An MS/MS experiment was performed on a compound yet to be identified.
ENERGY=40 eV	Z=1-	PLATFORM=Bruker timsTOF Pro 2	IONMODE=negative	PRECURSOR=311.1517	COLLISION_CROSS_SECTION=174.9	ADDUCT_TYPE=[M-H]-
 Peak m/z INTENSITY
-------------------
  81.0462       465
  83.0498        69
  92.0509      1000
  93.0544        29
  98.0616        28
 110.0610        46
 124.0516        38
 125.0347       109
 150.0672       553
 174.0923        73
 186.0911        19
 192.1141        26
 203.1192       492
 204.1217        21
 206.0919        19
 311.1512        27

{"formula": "C17H20N4O2", "smiles": "Cn1cc(C(=O)N2CCCC(C(=O)Nc3ccccc3)C2)cn1"}
